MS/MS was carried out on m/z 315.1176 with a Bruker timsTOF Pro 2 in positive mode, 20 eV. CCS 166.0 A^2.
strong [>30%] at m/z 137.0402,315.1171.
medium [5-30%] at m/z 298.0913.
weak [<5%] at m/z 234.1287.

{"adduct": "[M+H]+", "candidate_formulas": "C14H19FN2O3S (+0.9 ppm), C9H14F4N6O2 (-3.5 ppm), C19H16F2O2 (-4.8 ppm), C14H22N2O2S2 (-6.2 ppm); 52 CHNOPSFCl formulas within 10 ppm", "formula": "C14H19FN2O3S", "smiles": "Cc1ccc(F)c(C(=O)N2CCCC(CS(N)(=O)=O)C2)c1"}
